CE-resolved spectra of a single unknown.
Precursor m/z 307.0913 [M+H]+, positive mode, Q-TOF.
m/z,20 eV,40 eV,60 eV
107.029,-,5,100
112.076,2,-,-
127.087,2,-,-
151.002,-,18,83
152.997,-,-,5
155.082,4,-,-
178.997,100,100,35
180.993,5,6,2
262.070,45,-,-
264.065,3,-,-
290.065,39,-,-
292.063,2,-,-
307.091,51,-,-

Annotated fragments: 290.065 C15H13FNO2S+, 262.070 C14H13FNOS+, 178.997 C9H4FOS+, 151.002 C8H4FS+
Determine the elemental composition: C15H15FN2O2S
Give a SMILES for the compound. NC(=O)C1CCN(C(=O)c2cc3c(F)cccc3s2)CC1
Compound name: 1-(4-fluoro-1-benzothiophene-2-carbonyl)piperidine-4-carboxamide
